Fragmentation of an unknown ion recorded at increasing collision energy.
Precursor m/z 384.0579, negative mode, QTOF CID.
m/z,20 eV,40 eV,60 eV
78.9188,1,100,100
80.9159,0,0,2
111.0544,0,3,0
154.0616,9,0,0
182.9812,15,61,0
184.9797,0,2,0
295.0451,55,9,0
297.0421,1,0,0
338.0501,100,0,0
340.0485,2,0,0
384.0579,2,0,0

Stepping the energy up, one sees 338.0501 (C14H17BrN3O2-) lose its lead to 78.9188 (Br-).
Ionization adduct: [M+HCOO]-
Which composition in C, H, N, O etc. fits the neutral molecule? C14H18BrN3O2
Translate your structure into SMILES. Cc1cc(Br)ccc1CC(=O)NC1CCN(C(N)=O)C1
